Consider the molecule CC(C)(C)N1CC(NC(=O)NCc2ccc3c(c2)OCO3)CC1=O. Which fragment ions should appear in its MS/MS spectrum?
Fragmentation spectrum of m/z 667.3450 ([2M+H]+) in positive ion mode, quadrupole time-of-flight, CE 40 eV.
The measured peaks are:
84.0452:7[C4H6NO+] 101.0707:12[C4H9N2O+] 135.0445:100[C8H7O2+] 140.1074:16[C8H14NO+] 156.0775:17[C6H10N3O2+] 157.1343:13[C8H17N2O+] 195.0755:20[C9H11N2O3+] 278.1143:78[C13H16N3O4+] 334.1768:94[C17H24N3O4+]
CCS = 251.0
